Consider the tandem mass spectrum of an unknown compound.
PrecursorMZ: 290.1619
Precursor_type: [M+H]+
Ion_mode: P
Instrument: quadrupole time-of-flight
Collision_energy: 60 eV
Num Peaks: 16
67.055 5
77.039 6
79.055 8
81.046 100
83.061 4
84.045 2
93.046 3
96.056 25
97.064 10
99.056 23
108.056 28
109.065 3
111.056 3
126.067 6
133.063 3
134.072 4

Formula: C14H19N5O2
Groups: alcohol; pyrimidine
Smiles: Cc1nnc(CC2CCC(Nc3nccc(CO)n3)C2)o1
